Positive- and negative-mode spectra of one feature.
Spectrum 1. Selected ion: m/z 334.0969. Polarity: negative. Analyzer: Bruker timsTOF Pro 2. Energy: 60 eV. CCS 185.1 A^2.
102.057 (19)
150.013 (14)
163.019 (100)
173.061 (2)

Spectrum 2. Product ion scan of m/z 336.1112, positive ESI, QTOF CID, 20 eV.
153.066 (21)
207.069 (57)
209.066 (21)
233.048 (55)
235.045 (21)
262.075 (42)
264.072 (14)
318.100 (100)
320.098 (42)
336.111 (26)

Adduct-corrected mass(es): 335.1042 from 334.0969 as [M-H]-, 335.1039 from 336.1112 as [M+H]+.
Q: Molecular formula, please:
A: C16H18ClN3O3
Q: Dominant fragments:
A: from the [M-H]- precursor, 150.013 C8H5ClN-, 102.057 C4H8NO2-
Q: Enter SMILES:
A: C1c2cc3ccc(Cl)cc3n2CCN1C(=O)NCC(C)C(=O)O
